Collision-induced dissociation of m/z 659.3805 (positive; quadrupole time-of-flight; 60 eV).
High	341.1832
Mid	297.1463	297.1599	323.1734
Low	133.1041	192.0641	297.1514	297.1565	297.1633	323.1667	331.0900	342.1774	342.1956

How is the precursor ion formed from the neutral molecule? [2M+Na]+. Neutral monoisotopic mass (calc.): 318.1943. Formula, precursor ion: C36H52N4NaO6+. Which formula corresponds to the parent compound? C18H26N2O3. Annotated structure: Cc1cc(C)c(CNC(=O)C(NC(=O)C2CC2)C(C)O)c(C)c1.
